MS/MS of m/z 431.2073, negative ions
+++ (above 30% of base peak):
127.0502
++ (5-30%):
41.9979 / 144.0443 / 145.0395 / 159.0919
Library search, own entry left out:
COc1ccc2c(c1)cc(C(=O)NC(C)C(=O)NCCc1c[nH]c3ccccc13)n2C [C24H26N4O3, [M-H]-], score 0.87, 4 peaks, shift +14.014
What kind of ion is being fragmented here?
[M-H]-
Candidate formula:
C25H28N4O3
Any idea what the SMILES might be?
CCC(NC(=O)c1cc2cc(OC)ccc2n1C)C(=O)NCCc1c[nH]c2ccccc12
Instrument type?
Orbitrap ID-X
CE:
NCE 60%
